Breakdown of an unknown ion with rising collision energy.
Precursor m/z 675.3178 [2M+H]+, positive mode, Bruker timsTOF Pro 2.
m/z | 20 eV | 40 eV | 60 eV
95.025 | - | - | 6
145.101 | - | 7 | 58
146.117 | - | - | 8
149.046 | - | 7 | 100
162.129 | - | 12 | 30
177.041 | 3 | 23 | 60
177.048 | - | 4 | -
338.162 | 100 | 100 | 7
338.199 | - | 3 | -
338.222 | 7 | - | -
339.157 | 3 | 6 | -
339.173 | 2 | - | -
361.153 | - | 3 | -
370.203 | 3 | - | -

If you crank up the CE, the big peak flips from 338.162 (C18H20N5O2+) to 149.046 (C6H5N4O+).
FRAGMENTS: 338.162 C18H20N5O2+; 177.041 C7H5N4O2+; 162.129 C11H16N+; 149.046 C6H5N4O+; 145.101 C11H13+
FORMULA: C18H19N5O2
SMILES: Cc1ccccc1C1CCCN1C(=O)Cn1ncn2nccc2c1=O
NAME: 5-{2-[2-(2-methylphenyl)pyrrolidin-1-yl]-2-oxoethyl}-4H,5H-pyrazolo[1,5-d][1,2,4]triazin-4-one
